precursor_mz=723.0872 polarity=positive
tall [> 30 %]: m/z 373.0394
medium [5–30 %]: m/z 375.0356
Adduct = [2M+Na]+
Formula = C16H15ClN2O3S
Rdbe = 10
Instrument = Bruker timsTOF Pro 2
Collision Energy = 20 eV
Ccs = 247.9
